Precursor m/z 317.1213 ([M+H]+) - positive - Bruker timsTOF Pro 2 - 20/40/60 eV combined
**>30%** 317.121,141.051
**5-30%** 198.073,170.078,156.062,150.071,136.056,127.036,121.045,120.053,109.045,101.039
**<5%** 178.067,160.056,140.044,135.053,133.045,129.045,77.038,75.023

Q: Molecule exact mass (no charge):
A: 316.1136
Q: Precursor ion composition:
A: C16H15F2N4O+
Q: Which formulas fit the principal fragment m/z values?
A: 170.078 C9H10F2N+; 141.051 C8H7F2+; 101.039 C8H5+
Q: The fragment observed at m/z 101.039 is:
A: C8H5+
Q: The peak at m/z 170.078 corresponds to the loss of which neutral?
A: C7H5N3O
Q: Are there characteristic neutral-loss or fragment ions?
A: 109.045 = fluorobenzyl; 77.038 = phenyl
Q: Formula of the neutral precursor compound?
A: C16H14F2N4O
Q: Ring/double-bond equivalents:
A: 11
Q: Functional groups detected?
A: amide, benzene ring, aryl fluoride
Q: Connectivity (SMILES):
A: O=C(Cn1nnc2ccccc21)NCCc1c(F)cccc1F
